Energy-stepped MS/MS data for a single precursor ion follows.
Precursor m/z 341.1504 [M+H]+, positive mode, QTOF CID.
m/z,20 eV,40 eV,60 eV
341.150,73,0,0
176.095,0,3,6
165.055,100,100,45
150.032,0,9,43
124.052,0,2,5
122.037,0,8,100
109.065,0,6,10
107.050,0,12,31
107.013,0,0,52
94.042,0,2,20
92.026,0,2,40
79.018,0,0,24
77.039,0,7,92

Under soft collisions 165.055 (C9H9O3+) leads; under hard collisions 122.037 (C7H6O2+) leads.
Question: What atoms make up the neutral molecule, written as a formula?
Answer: C19H20N2O4
Question: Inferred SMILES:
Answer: COc1ccc(OC)c(C(=O)Nc2ccc3c(c2)CCC(=O)N3C)c1
